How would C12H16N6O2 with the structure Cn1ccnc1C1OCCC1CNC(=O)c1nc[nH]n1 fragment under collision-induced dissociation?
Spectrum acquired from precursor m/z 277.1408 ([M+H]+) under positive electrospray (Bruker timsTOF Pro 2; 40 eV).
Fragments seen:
| m/z | rel. int. | ion |
|---|---|---|
| 83.050 | 129 | C5H7O+ |
| 83.061 | 70 | C4H7N2+ |
| 95.061 | 178 | C5H7N2+ |
| 96.020 | 663 | C3H2N3O+ |
| 107.061 | 106 | C6H7N2+ |
| 120.069 | 95 | C7H8N2+ |
| 121.076 | 81 | C7H9N2+ |
| 122.085 | 290 | C7H10N2+ |
| 123.092 | 402 | C7H11N2+ |
| 125.047 | 100 | C4H5N4O+ |
| 132.069 | 45 | C8H8N2+ |
| 133.077 | 219 | C8H9N2+ |
| 134.085 | 445 | C8H10N2+ |
| 135.092 | 778 | C8H11N2+ |
| 147.092 | 376 | C9H11N2+ |
| 153.103 | 999 | C8H13N2O+ |
| 165.103 | 591 | C9H13N2O+ |
| 178.098 | 70 | C9H12N3O+ |
| 190.098 | 279 | C10H12N3O+ |
| 208.109 | 378 | C10H14N3O2+ |
